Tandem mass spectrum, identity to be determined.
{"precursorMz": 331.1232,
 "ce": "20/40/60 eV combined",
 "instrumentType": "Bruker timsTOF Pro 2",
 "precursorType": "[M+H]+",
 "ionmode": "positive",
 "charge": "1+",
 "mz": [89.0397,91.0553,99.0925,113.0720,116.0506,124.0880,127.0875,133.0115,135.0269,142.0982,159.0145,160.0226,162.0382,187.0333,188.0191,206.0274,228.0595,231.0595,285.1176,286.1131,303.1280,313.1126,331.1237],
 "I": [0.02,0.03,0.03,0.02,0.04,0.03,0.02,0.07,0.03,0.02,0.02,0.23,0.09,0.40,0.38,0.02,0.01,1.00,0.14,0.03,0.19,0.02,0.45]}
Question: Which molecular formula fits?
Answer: C16H18N4O2S
Question: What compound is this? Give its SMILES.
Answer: O=C1CN(CCNC(=O)c2nc(-c3ccccc3)cs2)CCN1
